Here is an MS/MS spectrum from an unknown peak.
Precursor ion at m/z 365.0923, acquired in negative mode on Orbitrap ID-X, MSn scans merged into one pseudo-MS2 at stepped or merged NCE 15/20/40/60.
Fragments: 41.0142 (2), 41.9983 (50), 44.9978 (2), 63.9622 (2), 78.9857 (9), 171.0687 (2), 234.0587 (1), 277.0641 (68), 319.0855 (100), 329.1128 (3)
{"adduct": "[M+HCOO]-", "formula": "C14H16N4O3S", "smiles": "Cc1cc(-n2cccc2)c(S(C)(=O)=O)cc1C(=O)N=C(N)N", "name": "Eniporide"}
